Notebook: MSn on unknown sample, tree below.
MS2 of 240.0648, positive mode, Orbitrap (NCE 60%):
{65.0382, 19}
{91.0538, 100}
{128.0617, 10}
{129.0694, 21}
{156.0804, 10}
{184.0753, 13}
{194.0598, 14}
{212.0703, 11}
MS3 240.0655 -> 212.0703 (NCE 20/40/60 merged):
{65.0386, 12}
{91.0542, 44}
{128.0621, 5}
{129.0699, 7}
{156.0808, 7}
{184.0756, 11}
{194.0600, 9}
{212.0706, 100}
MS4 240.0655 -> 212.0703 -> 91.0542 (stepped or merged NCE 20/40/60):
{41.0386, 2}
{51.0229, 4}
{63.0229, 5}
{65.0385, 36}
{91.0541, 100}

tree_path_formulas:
C14H10NO3+ -(CO)-> C13H10NO2+ -(C6H3NO2)-> C7H7+
Q: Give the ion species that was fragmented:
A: [M+H-H2O]+
Q: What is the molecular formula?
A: C14H11NO4
Q: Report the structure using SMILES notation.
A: O=C(O)c1occc1CN1C(=O)Cc2ccccc21
